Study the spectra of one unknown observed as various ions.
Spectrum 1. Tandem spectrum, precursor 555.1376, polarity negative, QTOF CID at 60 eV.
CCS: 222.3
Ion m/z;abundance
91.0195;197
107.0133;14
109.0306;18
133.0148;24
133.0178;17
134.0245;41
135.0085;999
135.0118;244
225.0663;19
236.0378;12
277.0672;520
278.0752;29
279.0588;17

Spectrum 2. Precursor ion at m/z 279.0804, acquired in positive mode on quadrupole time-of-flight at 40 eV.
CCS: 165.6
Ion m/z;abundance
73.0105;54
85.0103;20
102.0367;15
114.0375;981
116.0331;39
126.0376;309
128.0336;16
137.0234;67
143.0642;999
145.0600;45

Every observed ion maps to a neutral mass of 278.0724 from 555.1376 as [2M-H]-, 278.0731 from 279.0804 as [M+H]+.
{"formula": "C13H14N2O3S", "fragments": "from the [2M-H]- precursor, 135.0085 C7H3O3-, 134.0245 C7H4NO2-, 91.0195 C6H3O-", "smiles": "c1(C)nc(C)sc1CNC(=O)c1c(O)cccc1O"}
